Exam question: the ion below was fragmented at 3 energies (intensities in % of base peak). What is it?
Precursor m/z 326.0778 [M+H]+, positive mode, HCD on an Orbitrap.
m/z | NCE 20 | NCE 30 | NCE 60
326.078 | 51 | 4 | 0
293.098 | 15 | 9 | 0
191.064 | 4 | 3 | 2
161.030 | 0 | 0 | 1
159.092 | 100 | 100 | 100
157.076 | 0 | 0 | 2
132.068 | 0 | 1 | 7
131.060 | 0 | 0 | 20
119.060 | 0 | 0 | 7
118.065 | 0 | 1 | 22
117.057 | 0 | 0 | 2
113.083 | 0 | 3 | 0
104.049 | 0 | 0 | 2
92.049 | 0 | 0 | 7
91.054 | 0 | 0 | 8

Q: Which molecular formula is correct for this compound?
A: C17H15N3S2
Q: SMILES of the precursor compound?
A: CCn1c(CSc2nc3ccccc3s2)nc2ccccc21
